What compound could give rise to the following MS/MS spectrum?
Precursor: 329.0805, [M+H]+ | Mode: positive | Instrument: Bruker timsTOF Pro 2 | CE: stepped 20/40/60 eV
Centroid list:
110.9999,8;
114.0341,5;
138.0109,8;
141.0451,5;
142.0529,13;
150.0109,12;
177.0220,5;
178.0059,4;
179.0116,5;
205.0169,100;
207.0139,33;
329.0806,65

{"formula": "C16H13ClN4O2", "groups": "amide; methoxy; benzene ring; pyridine; pyrazole; aryl chloride", "smiles": "C(=O)(Nc1cccnc1OC)c1cnn(-c2ccccc2Cl)c1"}
